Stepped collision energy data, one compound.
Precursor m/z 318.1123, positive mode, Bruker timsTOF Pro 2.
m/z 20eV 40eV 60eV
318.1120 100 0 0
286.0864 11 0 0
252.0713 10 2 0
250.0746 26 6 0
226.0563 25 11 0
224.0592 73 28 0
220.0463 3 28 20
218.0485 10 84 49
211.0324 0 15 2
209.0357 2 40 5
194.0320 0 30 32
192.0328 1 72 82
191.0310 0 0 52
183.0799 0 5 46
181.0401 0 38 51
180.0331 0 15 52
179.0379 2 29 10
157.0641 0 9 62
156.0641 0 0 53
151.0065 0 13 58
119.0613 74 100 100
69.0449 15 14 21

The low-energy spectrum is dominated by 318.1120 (C15H17ClN5O+), the high-energy spectrum by 119.0613 (C7H7N2+).
Which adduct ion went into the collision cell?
[M+H]+
What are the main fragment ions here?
286.0864 C14H13ClN5+; 250.0746 C12H13ClN3O+; 224.0592 C10H11ClN3O+; 218.0485 C11H9ClN3+; 209.0357 C9H8ClN3O+; 192.0328 C9H7ClN3+; 180.0331 C8H7ClN3+; 179.0379 C9H8ClN2+
Give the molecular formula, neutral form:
C15H16ClN5O
Structure, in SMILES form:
c1(C2CC(OC)CN2c2ncc(Cl)c(C)c2C#N)ncc[nH]1
